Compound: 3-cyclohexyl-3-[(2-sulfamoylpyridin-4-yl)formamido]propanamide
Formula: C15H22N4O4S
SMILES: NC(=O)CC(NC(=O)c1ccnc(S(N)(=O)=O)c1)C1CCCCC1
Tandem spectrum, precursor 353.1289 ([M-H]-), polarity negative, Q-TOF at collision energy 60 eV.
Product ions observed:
high, above 30% of base peak:
79.9818 / 93.0466
mid, 5-30%:
61.9704 / 147.0197 / 157.0062 / 211.0020 / 211.0065
low, below 5%:
94.0295
Collision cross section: 189.2
